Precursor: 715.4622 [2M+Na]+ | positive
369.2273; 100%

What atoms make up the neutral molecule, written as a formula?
C19H30N4O2
Formula, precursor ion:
C38H60N8NaO4+
For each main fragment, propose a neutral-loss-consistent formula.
369.2273 C19H30N4NaO2+
Instrument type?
Bruker timsTOF Pro 2
CE:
20 eV
Collision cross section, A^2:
268.9
